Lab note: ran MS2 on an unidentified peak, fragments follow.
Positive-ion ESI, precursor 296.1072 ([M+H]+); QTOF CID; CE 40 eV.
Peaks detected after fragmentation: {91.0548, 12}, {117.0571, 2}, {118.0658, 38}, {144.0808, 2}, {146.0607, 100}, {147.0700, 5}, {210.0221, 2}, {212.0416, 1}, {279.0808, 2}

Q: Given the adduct [M+H]+, what is the neutral mass? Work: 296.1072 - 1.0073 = 295.0999 Da.
Tolerance 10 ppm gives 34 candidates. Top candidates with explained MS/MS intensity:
C13H15ClFN5 -0.3 ppm, 99%
C13H17N3O3S +2.9 ppm, 99%
C9H16F2N5O2P -3.5 ppm, 99%
C11H14FN7S -5.5 ppm, 99%
C8H15F2N7OS -9.4 ppm, 99%
Fragment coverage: C13H17N3O3S equals C13H15ClFN5. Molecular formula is C13H17N3O3S (+2.9 ppm, RDBE 7).
The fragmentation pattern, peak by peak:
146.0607 C9H8NO+, loss of C4H10N2O2S
118.0658 C8H8N+, loss of C5H10N2O3S
91.0548 C7H7+, loss of C6H11N3O3S; benzyl/tropylium
Bond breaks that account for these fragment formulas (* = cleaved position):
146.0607 *c1ccc2c(c1)C(=O)NCC2
The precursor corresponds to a C13H17N3O3S species with structure NC1CCN(S(=O)(=O)c2ccc3c(c2)C(=O)NCC3)C1.
